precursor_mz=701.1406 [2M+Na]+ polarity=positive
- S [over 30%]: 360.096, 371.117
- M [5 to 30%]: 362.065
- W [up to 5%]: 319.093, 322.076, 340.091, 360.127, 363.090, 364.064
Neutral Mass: 339.0752
Formula: C13H16F3NO4S
Instrument: Bruker timsTOF Pro 2
Collision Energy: 20/40/60 eV combined
Ccs: 239.5
